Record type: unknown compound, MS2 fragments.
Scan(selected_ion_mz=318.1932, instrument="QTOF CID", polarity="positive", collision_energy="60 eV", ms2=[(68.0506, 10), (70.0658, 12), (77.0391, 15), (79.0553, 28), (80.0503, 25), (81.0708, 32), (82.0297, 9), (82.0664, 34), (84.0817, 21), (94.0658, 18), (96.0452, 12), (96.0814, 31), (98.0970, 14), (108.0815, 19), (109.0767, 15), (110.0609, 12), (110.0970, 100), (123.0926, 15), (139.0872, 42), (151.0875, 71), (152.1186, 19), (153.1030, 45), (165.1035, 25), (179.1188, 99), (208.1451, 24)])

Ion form [M+H]+; neutral M computed as 318.1932 - 1.0073 = 317.1859.
There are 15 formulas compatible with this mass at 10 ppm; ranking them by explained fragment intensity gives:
C13H24FN5O3 -1.2 ppm, 100%
C16H23N5O2 +2.4 ppm, 100%
C14H28N3O3P -2.9 ppm, 100%
C13H27N5O2S -8.3 ppm, 100%
C11H24ClN9 +5.1 ppm, 84%
Parsimony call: C16H23N5O2 (+2.4 ppm, RDBE 8) beats C13H24FN5O3, which covers the fragments equally but needs more heteroatom kinds.
The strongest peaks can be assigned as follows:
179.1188 C10H15N2O+, loss of C6H9N3O
153.1030 C8H13N2O+, loss of C8H11N3O
151.0875 C8H11N2O+, loss of C8H13N3O
139.0872 C7H11N2O+, loss of C9H13N3O
110.0970 C7H12N+, loss of C9H12N4O2
82.0664 C5H8N+, loss of C11H16N4O2
81.0708 C6H9+, loss of C10H15N5O2
For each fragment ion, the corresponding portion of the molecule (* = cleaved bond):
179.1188 *CCCC(c1nnc(CC)o1)C(*)C
110.0970 *CN1CCCC(*)C1C
Answer: C16H23N5O2, CCc1nnc(C2CCCN(Cc3nc(C4CC4)no3)C2C)o1
